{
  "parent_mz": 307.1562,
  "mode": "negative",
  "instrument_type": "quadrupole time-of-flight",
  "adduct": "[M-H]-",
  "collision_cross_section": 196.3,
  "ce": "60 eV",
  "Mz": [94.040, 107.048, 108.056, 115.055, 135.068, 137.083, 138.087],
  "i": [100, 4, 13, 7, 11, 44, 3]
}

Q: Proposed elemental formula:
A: C18H20N4O
Q: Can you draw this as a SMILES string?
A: O=C(C1CC12CCc1ccccc12)N1CCC(c2nnc[nH]2)C1
